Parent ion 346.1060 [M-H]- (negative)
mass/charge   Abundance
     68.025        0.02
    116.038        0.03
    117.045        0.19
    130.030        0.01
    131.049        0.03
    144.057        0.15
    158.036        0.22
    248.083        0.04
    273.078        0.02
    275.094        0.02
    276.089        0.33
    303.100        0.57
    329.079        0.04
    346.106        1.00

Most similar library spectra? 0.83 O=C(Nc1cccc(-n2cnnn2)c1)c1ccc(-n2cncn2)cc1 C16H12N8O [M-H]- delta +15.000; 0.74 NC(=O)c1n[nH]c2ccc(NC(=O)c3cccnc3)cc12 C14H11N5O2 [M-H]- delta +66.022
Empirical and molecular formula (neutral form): C17H13N7O2
Record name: 5-[4-(4H-1,2,4-triazol-4-yl)benzamido]-1H-indazole-3-carboxamide
Molecular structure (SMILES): NC(=O)c1n[nH]c2ccc(NC(=O)c3ccc(-n4cnnc4)cc3)cc12
MS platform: Bruker timsTOF Pro 2
Energy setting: stepped 20/40/60 eV
Collision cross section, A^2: 195.1
